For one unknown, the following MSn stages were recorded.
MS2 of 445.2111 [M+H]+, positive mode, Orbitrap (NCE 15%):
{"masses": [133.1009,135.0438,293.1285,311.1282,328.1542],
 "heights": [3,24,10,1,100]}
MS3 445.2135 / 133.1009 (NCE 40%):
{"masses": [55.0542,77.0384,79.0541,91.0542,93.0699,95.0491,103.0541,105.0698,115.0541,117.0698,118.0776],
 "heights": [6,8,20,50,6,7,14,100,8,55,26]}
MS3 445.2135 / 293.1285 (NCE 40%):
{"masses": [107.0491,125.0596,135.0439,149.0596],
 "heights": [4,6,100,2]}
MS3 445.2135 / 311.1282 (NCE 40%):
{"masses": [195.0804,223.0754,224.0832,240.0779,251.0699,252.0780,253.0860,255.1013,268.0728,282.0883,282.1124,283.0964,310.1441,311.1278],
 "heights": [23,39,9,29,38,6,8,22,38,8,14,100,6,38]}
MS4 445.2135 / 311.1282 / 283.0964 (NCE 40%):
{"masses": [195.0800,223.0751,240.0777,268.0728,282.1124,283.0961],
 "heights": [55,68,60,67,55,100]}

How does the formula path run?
C27H29N2O4+, minus C17H16N2O4 gives C10H13+
C27H29N2O4+, minus C9H12O2 gives C18H17N2O2+
C27H29N2O4+, minus C8H10N2 gives C19H19O4+, minus C2H4 gives C17H15O4+
{"formula": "C27H28N2O4", "smiles": "CCOc1ccc(C(CNC(=O)c2cccc(OC)c2)c2c[nH]c3ccccc23)cc1OC"}
